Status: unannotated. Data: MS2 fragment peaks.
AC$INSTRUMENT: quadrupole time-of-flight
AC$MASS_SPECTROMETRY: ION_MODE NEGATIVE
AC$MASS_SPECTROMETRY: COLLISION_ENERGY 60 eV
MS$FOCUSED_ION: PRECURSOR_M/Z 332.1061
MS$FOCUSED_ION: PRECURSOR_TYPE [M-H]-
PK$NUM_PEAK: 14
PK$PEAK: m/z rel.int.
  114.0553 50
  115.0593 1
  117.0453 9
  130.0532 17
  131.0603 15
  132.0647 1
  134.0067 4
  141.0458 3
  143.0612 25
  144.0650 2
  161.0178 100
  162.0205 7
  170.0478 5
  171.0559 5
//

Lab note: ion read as [M-H]-, so M = 332.1061 + 1.0073 = 333.1134 Da.
10 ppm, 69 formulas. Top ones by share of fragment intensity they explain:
C9H16FN9O2S +0.6 ppm, 100%
C16H19N3O3S -4.0 ppm, 100%
C12H15N9OS +4.1 ppm, 100%
C16H19N3O3S and C12H15N9OS explain the fragments about equally well. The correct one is C16H19N3O3S (-4.0 ppm, RDBE 9).
Can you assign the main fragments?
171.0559 C10H7N2O-, loss of C6H11NO2S
170.0478 C10H6N2O-, loss of C6H12NO2S
161.0178 C8H5N2S-, loss of C8H13NO3
143.0612 C9H7N2-, loss of C7H11NO3S
141.0458 C9H5N2-, loss of C7H13NO3S
131.0603 C8H7N2-, loss of C8H11NO3S
130.0532 C8H6N2-, loss of C8H12NO3S
117.0453 C7H5N2-, loss of C9H13NO3S
114.0553 C5H8NO2-, loss of C11H10N2OS
Bond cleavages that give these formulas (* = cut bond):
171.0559 *Cc1nc2ccccc2n1CC(*)=O
170.0478 *Cc1nc2ccccc2n1CC(*)=O
161.0178 *SCc1nc2ccccc2n1*
143.0612 *Cc1nc2ccccc2n1C*
Spectrum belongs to (2R)-1-(2-{2-[(methylsulfanyl)methyl]-1H-1,3-benzodiazol-1-yl}acetyl)pyrrolidine-2-carboxylic acid (C16H19N3O3S); structure given as CSCc1nc2ccccc2n1CC(=O)N1CCCC1C(=O)O.
